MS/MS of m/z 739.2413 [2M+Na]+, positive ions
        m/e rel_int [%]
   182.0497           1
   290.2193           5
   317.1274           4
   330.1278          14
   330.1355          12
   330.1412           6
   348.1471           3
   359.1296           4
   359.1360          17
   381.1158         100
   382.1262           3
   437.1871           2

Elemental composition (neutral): C18H19FN4OS. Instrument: Bruker timsTOF Pro 2. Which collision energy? stepped 20/40/60 eV. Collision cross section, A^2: 257.9.
